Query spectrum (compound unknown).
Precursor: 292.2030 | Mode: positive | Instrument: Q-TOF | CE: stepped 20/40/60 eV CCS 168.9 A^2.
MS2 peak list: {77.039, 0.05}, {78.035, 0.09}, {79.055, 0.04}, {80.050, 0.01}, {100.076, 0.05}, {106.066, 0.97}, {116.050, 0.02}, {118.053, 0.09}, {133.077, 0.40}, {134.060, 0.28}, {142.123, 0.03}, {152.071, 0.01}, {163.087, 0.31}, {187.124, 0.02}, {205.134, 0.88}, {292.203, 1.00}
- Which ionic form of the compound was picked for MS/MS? [M+H]+
- Ion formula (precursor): C16H26N3O2+
- Peak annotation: 205.134 C12H17N2O+; 163.087 C9H11N2O+; 134.060 C8H8NO+; 133.077 C8H9N2+; 106.066 C7H8N+
- Assignment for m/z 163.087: C9H11N2O+
- Anything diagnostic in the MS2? 100.076 = methylene-morpholinium
- Formula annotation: C16H25N3O2
- Identify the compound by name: 3-ethyl-N-[2-methyl-3-(morpholin-4-yl)propyl]pyridine-2-carboxamide
- SMILES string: CCc1cccnc1C(=O)NCC(C)CN1CCOCC1
